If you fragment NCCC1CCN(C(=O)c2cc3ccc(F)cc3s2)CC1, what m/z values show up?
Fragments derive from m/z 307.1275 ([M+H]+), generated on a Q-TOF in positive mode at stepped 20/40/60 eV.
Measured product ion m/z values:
107.0297, Intensität 32 / 151.0019, Intensität 26 / 178.9969, Intensität 100 / 290.1021, Intensität 3 / 307.1284, Intensität 33
